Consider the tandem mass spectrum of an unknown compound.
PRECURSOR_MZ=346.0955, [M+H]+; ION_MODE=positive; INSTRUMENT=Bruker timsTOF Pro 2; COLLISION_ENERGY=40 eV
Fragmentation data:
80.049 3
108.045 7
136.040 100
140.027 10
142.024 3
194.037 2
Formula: C17H16ClN3O3
Smiles: Cc1cc(=O)[nH]cc1C(=O)NC1CCN(c2ccccc2Cl)C1=O
